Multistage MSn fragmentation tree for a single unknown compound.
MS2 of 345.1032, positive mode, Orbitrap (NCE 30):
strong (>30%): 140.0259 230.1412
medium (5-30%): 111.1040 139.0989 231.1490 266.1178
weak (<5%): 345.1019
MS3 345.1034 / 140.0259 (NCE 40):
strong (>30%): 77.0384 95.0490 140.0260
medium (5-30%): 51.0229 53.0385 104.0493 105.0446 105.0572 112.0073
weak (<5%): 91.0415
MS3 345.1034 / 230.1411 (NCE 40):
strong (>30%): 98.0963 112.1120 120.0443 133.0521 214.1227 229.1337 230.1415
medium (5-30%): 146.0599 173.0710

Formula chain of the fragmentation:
C15H22ClN2O3S+, minus C8H15NO3S gives C7H7ClN+
C15H22ClN2O3S+, minus CH4ClO2S gives C14H18N2O+
{"adduct": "[M+H]+", "formula": "C15H21ClN2O3S", "smiles": "C(=O)(CN(c1ccccc1Cl)S(C)(=O)=O)N1CCC(C)CC1"}
